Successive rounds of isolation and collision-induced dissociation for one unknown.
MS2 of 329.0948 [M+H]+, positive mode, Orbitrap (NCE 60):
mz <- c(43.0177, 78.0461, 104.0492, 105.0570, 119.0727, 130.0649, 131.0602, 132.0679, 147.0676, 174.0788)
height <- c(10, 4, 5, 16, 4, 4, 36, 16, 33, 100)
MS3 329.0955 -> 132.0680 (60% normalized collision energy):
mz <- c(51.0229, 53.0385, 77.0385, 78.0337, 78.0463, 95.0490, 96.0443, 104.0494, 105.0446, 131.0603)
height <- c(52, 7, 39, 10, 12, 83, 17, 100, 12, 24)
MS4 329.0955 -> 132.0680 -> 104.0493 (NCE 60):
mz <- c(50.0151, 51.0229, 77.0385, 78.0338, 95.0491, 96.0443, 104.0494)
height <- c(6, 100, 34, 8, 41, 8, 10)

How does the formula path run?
C17H17N2O3S+ -(C9H9O3S)-> C8H8N2+ -(CH2N)-> C7H6N+
FORMULA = C17H16N2O3S
SMILES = n1cc(-c2ccc(NS(=O)(=O)c3ccccc3C)cc2)oc1C
